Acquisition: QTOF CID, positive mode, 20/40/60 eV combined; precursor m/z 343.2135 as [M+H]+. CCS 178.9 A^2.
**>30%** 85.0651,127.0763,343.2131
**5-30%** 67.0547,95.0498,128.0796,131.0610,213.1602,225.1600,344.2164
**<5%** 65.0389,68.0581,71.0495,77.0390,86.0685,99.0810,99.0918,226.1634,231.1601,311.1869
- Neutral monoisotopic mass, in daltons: 342.2056
- formula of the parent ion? C19H27N4O2+
- Note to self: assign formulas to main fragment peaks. 225.1600 C12H21N2O2+; 213.1602 C11H21N2O2+; 131.0610 C8H7N2+; 127.0763 C7H11O2+; 95.0498 C6H7O+; 85.0651 C5H9O+; 67.0547 C5H7+; 65.0389 C5H5+
- Label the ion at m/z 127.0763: C7H11O2+
- Precursor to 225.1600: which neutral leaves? C7H6N2
- Which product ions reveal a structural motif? 77.0390 = phenyl
- Predicted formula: C19H26N4O2
- Count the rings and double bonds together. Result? 9
- Detected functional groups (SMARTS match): amide, methoxy, tertiary amine, benzene ring, piperazine, imidazole
- Structure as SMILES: C1CN(C(=O)C2(CCOC)CC2)CCN1Cc1nc2ccccc2[nH]1
